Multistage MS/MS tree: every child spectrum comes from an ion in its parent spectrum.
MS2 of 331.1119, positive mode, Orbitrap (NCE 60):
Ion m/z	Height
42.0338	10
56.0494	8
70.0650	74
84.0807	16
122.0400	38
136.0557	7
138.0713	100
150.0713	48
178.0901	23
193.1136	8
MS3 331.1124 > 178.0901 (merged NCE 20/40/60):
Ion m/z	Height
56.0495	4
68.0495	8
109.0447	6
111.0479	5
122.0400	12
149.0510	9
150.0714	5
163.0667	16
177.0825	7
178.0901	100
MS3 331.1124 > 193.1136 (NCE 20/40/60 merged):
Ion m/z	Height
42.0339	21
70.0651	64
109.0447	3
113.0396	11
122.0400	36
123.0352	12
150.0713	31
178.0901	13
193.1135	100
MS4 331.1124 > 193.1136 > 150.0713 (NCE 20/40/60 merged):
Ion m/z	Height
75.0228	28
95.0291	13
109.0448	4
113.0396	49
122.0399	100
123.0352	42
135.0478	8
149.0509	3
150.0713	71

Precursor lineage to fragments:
C14H20FN2O4S+ -(C7H4FNO2)-> C7H16NO2S+
C14H20FN2O4S+ -(C3H6O4S)-> C11H14FN2+ -(C2H5N)-> C9H9FN+
- Adduct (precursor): [M+H]+
- Give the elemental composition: C14H19FN2O4S
- Translate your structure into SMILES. O=C(O)CS(=O)(=O)CCN1CCN(c2ccc(F)cc2)CC1
